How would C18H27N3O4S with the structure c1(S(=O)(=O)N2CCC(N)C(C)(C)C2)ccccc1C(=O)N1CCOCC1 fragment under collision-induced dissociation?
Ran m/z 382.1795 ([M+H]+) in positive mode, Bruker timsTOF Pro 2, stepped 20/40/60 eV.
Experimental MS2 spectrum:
77.039 59 C6H5+
85.052 35 C4H7NO+
86.060 27 C4H8NO+
95.086 45 C7H11+
105.034 104 C7H5O+
112.112 65 C7H14N+
120.022 20
120.045 20 C7H6NO+
146.060 28 C9H8NO+
153.001 25 C7H5O2S+
165.997 26 C7H4NO2S+
168.996 205 C7H5O3S+
210.023 120 C9H8NO3S+
254.049 999 C11H12NO4S+
256.048 55
295.111 20 C14H19N2O3S+
365.154 32 C18H25N2O4S+
382.180 421 C18H28N3O4S+
CCS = 183.9
